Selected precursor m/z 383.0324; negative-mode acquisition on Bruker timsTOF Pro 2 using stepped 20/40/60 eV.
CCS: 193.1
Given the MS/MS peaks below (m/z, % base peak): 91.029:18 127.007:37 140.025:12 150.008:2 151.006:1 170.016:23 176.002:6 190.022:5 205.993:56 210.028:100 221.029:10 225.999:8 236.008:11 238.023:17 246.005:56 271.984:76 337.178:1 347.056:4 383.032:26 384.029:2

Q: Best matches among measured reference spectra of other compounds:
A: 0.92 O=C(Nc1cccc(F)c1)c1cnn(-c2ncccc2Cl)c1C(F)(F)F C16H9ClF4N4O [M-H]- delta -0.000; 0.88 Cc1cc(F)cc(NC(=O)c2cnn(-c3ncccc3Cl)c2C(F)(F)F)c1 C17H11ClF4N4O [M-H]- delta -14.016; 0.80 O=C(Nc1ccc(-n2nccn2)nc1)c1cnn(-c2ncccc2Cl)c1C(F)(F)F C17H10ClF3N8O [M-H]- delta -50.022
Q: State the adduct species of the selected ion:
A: [M-H]-
Q: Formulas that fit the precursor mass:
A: C16H9ClF4N4O (-1.1 ppm), C19H13FN2O2S2 (-1.5 ppm), C12H11ClFN8O2P (-4.8 ppm), C16H8F4N2O5 (+7.1 ppm), C19H8N6O2S (-8.5 ppm); 227 CHNOPSFCl formulas within 10 ppm
Q: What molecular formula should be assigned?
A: C16H9ClF4N4O
Q: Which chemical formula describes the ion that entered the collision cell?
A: C16H8ClF4N4O-
Q: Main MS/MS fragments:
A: 271.984 C10H2ClF3N3O-; 246.005 C9H4ClF3N3-; 238.023 C10H3F3N3O-; 210.028 C9H3F3N3-; 205.993 C9H2ClFN3-
Q: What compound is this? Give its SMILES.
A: O=C(Nc1ccc(F)cc1)c1cnn(-c2ncccc2Cl)c1C(F)(F)F
